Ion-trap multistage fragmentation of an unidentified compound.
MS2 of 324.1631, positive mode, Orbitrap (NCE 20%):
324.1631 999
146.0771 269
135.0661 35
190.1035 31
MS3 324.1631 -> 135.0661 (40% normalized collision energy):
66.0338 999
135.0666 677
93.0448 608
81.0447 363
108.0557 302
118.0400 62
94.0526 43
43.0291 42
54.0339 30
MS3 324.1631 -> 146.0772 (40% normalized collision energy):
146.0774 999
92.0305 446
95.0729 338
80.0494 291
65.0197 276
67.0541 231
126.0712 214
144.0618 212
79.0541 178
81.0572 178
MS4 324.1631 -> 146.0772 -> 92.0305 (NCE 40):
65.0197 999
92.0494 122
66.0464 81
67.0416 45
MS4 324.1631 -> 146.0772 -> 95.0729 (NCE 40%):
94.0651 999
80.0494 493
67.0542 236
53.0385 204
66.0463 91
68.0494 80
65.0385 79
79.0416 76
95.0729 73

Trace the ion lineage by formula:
C15H20F2N5O+ -(C9H13F2NO)-> C6H7N4+
C15H20F2N5O+ -(C8H10N4O)-> C7H10F2N+ -(C4H6)-> C3H4F2N+
C15H20F2N5O+ -(C8H10N4O)-> C7H10F2N+ -(CHF2)-> C6H9N+
- Fragmented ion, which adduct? [M+H]+
- So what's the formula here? C15H19F2N5O
- Tentative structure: Cc1cncnc1-c1noc(CC2CCN(CC(F)F)CC2)n1
